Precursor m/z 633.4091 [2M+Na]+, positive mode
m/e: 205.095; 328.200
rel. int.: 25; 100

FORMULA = C17H27N3O2
RDBE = 6
SMILES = O=C(CCNC(=O)N1CC2CC=CCC2C1)NC1CCCC1
NAME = 3-[(2,3,3a,4,7,7a-hexahydro-1H-isoindole-2-carbonyl)amino]-N-cyclopentylpropanamide
INSTRUMENT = Bruker timsTOF Pro 2
COLLISION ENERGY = 60 eV
CCS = 259.1
